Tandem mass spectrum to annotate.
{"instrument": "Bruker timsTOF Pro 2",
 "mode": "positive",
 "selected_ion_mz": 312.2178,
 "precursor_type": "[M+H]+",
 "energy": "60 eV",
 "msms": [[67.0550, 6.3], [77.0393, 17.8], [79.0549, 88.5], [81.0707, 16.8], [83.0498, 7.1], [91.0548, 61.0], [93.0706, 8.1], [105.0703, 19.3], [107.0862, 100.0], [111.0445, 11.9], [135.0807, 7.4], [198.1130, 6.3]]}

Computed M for [M+H]+: 312.2178 - 1.0073 = 311.2105
Of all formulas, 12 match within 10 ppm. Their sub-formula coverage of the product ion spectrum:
C18H25N5 -1.5 ppm, 93%
C17H29NO4 +2.8 ppm, 100%
C15H26FN5O -5.2 ppm, 95%
Final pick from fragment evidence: C17H29NO4, at +2.8 ppm, RDBE 4.
Explaining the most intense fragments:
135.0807 C9H11O+, loss of C8H19NO3
111.0445 C6H7O2+, loss of C11H23NO2
107.0862 C8H11+, loss of C9H19NO4
105.0703 C8H9+, loss of C9H21NO4
93.0706 C7H9+, loss of C10H21NO4
91.0548 C7H7+, loss of C10H23NO4
81.0707 C6H9+, loss of C11H21NO4
79.0549 C6H7+, loss of C11H23NO4
77.0393 C6H5+, loss of C11H25NO4
Identified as C(C)CC(CNC(=O)C12CCC(C(=O)O)(CC1)CC2)OCC (molecular formula C17H29NO4).
